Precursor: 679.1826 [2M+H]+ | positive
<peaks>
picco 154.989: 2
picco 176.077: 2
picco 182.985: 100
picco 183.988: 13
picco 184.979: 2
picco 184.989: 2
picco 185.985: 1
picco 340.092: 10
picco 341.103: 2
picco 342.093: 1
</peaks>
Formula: C16H18ClNO5
Precursor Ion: C32H37Cl2N2O10+
Fragments: 340.092 C16H19ClNO5+, 182.985 C8H4ClO3+
Smiles: C1CC(CCC(=O)O)CN(C(=O)c2cc(Cl)c3c(c2)OCO3)C1
Instrument: Bruker timsTOF Pro 2
Collision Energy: 60 eV
Ccs: 242.3
